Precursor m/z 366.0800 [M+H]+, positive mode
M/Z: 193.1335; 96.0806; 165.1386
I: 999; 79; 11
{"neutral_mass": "365.0739", "formula": "C16H20BrN3O2", "smiles": "O=C1C(N2CCC(Oc3ccncc3Br)C2)CCN1C1CC1", "instrument": "Orbitrap ID-X", "collision_energy": "20% (normalized)"}
